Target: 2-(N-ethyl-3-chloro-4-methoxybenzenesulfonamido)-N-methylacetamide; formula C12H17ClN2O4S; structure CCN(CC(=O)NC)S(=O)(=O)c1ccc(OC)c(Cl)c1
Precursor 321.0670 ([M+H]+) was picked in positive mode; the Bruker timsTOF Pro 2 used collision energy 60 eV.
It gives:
125.9875 <1.000>
77.0392 <0.996> C6H5+
111.0002 <0.849> C6H4Cl+
75.0234 <0.292> C6H3+
107.0135 <0.177>
141.0108 <0.141> C7H6ClO+
